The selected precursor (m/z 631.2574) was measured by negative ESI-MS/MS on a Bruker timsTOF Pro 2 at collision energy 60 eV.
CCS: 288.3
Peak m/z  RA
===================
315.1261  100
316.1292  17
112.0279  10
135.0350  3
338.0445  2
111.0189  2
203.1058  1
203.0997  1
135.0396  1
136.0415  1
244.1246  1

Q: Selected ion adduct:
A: [2M-H]-
Q: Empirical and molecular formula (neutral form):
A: C16H17FN4O2
Q: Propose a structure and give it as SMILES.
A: O=C1NC(=O)NC1(C)C1CCN(c2cccc(F)c2C#N)CC1
